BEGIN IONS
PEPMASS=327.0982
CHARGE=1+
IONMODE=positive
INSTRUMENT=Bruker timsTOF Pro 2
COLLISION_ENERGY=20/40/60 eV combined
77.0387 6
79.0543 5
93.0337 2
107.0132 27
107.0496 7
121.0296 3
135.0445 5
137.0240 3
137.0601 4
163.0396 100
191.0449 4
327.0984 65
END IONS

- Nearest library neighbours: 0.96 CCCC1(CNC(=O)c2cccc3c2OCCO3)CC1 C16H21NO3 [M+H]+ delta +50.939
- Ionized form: [M+H]+
- Formula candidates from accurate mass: C17H14N2O5 (+2.0 ppm), C12H15ClF4N4 (-3.7 ppm), C8H19ClF3N4O2P (+7.0 ppm); 77 CHNOPSFCl formulas within 10 ppm
- Neutral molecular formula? C17H14N2O5
- Main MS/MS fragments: 163.0396 C9H7O3+; 107.0496 C7H7O+; 107.0132 C6H3O2+; 79.0543 C6H7+; 77.0387 C6H5+
- Can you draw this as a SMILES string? Cn1c(=O)oc2cc(NC(=O)c3cccc4c3OCCO4)ccc21
